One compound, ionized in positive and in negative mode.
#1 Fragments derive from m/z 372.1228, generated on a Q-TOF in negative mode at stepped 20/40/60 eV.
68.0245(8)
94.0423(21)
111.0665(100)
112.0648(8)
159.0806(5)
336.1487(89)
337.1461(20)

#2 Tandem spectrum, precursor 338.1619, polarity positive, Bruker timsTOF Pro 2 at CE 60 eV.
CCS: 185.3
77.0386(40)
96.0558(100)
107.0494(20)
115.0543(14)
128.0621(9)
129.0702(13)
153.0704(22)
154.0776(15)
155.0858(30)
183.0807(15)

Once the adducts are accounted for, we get 337.1534 from 372.1228 as [M+Cl]-, 337.1546 from 338.1619 as [M+H]+.
Q: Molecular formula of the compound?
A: C18H19N5O2
Q: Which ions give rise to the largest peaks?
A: from the [M+Cl]- precursor, 336.1487 C18H18N5O2-, 112.0648 C3H6N5-, 111.0665 C4H7N4-, 68.0245 C2H2N3-
Q: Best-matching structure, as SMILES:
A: CC(NC(=O)NCc1ccc(Oc2ccccc2)cc1)c1nc[nH]n1
